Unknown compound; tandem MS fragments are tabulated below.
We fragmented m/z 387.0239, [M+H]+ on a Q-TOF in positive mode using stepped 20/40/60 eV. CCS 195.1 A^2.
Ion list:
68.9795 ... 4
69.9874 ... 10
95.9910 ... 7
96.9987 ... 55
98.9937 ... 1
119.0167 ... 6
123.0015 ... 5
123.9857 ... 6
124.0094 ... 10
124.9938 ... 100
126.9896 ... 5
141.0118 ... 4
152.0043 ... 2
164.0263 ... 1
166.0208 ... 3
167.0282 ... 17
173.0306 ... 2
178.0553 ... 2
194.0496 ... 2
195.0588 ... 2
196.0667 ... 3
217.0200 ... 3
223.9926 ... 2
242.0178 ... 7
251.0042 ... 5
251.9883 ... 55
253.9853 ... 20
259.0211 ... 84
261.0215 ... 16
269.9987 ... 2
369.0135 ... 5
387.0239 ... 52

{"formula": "C15H15ClN2O4S2", "smiles": "O=C(NC1CCS(=O)(=O)C1)c1csc(COc2ccc(Cl)cc2)n1", "name": "2-[(4-chlorophenoxy)methyl]-N-(1,1-dioxo-1lambda6-thiolan-3-yl)-1,3-thiazole-4-carboxamide"}
